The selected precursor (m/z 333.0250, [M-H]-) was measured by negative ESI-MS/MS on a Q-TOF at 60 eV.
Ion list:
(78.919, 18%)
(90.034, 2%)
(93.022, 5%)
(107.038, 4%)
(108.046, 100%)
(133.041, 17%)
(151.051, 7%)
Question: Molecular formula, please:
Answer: C15H15BrN2O2
Question: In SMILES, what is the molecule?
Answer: Cc1cc(=O)c(C(=O)NCc2ccc(Br)cc2C)c[nH]1
